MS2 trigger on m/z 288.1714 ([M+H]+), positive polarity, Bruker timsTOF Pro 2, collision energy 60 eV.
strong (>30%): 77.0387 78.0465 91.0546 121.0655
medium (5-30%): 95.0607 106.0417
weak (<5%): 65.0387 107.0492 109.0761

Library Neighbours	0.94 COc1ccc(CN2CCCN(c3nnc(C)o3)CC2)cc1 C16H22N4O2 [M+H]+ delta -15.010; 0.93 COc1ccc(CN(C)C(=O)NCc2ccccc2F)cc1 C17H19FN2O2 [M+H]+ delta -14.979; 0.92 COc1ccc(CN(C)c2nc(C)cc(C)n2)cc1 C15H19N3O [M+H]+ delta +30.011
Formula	C16H21N3O2
Fragments	121.0655 C8H9O+; 95.0607 C5H7N2+; 91.0546 C7H7+; 78.0465 C6H6+; 77.0387 C6H5+
Diagnostic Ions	121.0655 = methoxybenzyl; 107.0492 = hydroxybenzyl; 91.0546 = benzyl/tropylium; 77.0387 = phenyl
Smiles	Cn1cc(CCC(=O)N(C)Cc2ccc(OC)cc2)cn1
